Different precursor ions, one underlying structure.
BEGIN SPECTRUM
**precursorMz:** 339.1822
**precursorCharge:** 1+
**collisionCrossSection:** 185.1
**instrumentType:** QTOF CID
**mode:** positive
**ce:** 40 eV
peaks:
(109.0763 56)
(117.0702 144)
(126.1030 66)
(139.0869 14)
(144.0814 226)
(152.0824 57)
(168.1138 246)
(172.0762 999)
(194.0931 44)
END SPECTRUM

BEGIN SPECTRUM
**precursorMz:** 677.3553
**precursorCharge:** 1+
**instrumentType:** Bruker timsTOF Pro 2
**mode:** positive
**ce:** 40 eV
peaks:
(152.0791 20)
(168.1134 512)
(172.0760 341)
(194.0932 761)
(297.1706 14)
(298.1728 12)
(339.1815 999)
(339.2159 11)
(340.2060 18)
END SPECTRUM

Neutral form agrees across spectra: 338.1749 from 339.1822 as [M+H]+, 338.1740 from 677.3553 as [2M+H]+.
formula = C19H22N4O2
fragments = from the [M+H]+ precursor, 172.0762 C11H10NO+; 168.1138 C8H14N3O+; 152.0824 C7H10N3O+; 144.0814 C10H10N+; 126.1030 C6H12N3+
smiles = Cc1cc(C)cc2[nH]c(C(=O)N3CCCC(c4noc(C)n4)C3)cc12
